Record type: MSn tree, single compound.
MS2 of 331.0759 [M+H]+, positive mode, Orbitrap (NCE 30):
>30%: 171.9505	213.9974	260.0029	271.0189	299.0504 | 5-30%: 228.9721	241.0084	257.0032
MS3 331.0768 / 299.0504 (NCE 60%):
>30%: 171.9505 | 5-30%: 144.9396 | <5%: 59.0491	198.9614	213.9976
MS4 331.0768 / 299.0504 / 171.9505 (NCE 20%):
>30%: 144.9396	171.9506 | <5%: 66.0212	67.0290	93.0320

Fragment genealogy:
C12H20BrN4O2+, minus CH4O gives C11H16BrN4O+, minus C7H13NO gives C4H3BrN3+
{"formula": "C12H19BrN4O2", "smiles": "COCCCNC(=O)c1nc(NC(C)C)ncc1Br"}
